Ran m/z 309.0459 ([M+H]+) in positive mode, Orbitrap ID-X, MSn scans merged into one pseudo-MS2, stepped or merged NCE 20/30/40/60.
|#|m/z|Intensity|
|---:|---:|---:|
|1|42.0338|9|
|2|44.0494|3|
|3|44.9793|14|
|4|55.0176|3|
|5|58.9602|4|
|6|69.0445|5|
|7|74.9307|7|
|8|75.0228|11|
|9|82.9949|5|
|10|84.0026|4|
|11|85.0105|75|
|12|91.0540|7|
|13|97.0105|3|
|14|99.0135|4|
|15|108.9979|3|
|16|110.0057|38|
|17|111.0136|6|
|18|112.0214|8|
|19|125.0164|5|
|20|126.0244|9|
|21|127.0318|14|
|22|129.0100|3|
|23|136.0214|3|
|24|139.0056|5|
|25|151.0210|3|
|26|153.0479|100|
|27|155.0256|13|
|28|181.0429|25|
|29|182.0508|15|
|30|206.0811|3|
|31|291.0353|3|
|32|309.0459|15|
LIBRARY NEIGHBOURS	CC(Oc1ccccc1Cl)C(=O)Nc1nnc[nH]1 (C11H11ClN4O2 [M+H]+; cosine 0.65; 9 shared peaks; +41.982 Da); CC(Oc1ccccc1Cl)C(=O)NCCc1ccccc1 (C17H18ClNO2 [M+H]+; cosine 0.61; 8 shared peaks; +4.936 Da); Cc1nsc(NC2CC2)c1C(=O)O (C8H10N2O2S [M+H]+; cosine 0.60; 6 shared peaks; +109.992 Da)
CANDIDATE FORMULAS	C14H13ClN2O2S (0.0 ppm), C12H7ClF2N6 (-0.8 ppm), C10H12O11 (+2.2 ppm), C12H9FN4O3S (+2.2 ppm), C9H13ClF4N2OS (+4.2 ppm); 43 CHNOPSFCl formulas within 5 ppm
FORMULA	C14H13ClN2O2S
FRAGMENTS	182.0508 C8H10N2OS+, 181.0429 C8H9N2OS+, 155.0256 C8H8ClO+, 153.0479 C7H9N2S+, 127.0318 C5H7N2S+, 110.0057 C5H4NS+, 85.0105 C4H5S+, 75.0228 C6H3+
GROUPS	amide, benzene ring, thiophene, aryl chloride
SMILES	CC(Oc1ccc(Cl)cc1)C(=O)NN=Cc1ccsc1
